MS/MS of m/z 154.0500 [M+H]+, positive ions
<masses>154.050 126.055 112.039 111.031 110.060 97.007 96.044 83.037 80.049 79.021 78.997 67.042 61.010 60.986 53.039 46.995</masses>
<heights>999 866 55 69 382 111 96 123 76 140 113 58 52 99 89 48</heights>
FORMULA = C7H7NO3
PRECURSOR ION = C7H8NO3+
FRAGMENTS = 126.055 C6H8NO2+, 112.039 C5H6NO2+, 111.031 C5H5NO2+, 110.060 C6H8NO+, 96.044 C5H6NO+, 80.049 C5H6N+, 67.042 C4H5N+
RDBE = 5
NAME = 1-methyl-6-oxo-1,6-dihydropyridine-3-carboxylic acid
SMILES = Cn1cc(C(=O)O)ccc1=O
INSTRUMENT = Orbitrap ID-X, MSn scans merged into one pseudo-MS2
COLLISION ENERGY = stepped or merged NCE 20/40/45/60
